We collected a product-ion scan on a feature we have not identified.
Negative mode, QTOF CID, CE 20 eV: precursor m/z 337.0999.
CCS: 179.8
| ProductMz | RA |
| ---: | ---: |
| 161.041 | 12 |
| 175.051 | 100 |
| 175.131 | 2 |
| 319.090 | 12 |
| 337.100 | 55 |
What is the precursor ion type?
[M-H]-
What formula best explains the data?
C19H15FN2O3
Resolved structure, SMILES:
CNC(=O)c1ccccc1NC(=O)c1ccc(-c2ccc(F)cc2)o1
